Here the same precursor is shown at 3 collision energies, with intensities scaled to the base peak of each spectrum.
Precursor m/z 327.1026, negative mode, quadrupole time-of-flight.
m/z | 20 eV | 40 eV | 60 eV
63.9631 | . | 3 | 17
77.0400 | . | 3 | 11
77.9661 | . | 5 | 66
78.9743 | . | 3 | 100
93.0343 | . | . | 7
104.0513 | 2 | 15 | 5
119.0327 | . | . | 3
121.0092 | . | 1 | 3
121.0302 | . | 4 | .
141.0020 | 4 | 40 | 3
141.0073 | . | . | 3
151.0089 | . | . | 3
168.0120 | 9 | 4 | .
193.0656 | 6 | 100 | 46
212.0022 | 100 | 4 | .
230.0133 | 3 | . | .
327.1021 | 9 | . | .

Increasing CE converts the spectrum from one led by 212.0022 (C8H6NO4S-) to one led by 78.9743 (HNO2S-).
Adduct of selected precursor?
[M-H]-
Which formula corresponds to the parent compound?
C14H20N2O5S
Best-matching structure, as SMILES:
CC1(C)CN(S(=O)(=O)NCc2cccc(C(=O)O)c2)CCO1
